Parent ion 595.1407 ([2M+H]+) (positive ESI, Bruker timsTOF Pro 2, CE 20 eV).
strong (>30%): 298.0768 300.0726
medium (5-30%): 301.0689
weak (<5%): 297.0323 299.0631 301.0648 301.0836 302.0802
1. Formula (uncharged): C13H13ClFN3O2
